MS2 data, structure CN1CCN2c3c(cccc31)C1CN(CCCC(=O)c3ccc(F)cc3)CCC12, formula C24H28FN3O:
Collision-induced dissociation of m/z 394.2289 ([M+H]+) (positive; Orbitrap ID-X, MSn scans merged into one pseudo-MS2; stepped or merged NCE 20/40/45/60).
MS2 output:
65.038 24
74.015 66
75.023 426
95.029 54
113.040 378
123.024 999
123.035 321
165.071 816
185.107 38
186.115 30
187.123 64
200.118 97
201.126 90
201.139 76
213.139 23
394.229 218
